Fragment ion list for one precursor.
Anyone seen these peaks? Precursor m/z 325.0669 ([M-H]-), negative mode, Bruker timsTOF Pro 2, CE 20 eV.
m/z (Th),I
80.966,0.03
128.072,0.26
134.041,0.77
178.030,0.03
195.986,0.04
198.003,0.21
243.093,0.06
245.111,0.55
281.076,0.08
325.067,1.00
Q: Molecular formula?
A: C14H15FN2O4S
Q: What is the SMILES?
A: N#Cc1cc(F)ccc1CS(=O)(=O)N1CCCCC1C(=O)O
